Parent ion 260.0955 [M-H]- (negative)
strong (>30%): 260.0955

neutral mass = 261.1033
formula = C14H16ClN3
precursor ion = C14H15ClN3-
instrument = Orbitrap ID-X
collision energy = NCE 20%
